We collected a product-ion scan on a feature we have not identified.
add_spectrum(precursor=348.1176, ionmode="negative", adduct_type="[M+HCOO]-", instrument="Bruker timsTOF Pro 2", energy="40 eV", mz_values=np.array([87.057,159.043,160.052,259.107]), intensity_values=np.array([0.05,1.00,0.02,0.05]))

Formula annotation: C13H16F3N3O2
Predicted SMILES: CC(NC(N)=O)C(=O)NCCc1ccc(C(F)(F)F)cc1
What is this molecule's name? 2-(carbamoylamino)-N-{2-[4-(trifluoromethyl)phenyl]ethyl}propanamide
